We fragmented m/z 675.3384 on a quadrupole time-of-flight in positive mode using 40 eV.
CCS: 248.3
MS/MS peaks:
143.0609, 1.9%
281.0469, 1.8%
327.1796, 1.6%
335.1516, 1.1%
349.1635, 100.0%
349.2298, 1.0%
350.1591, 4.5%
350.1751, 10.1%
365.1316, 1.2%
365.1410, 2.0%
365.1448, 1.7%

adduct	[2M+Na]+
neutral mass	326.1743
precursor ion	C36H44N8NaO4+
fragments	349.1635 C18H22N4NaO2+
formula	C18H22N4O2
rdbe	10
groups	amide; benzene ring; piperidine
smiles	CCn1cnnc1C1CCN(C(=O)C2Cc3ccccc3O2)CC1
name	1-(2,3-dihydro-1-benzofuran-2-carbonyl)-4-(4-ethyl-4H-1,2,4-triazol-3-yl)piperidine
